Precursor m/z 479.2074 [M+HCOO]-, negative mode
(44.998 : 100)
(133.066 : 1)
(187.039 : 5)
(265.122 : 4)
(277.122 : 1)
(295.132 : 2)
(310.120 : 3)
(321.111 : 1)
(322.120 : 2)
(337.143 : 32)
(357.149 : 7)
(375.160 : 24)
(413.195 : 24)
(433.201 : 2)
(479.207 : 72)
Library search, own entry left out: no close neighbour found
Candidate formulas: C18H32F2N6S2 (-1.4 ppm), C21H31N4O4P (+2.1 ppm), C24H31FO6 (-2.9 ppm), C14H36Cl2N8OS (-4.1 ppm), C12H31FN8O6S (+4.8 ppm); 72 CHNOPSFCl formulas within 5 ppm
What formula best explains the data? C24H31FO6
Calculated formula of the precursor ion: C25H32FO8-
What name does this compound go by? Triamcinolone acetonide
Please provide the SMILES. C1C(O)C2(F)C(CCC3=CC(=O)C=CC32C)C2CC3OC(C)(C)OC3(C(=O)CO)C12C
Which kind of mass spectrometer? Orbitrap ID-X, MSn scans merged into one pseudo-MS2
Which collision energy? merged NCE 20/30/40/60
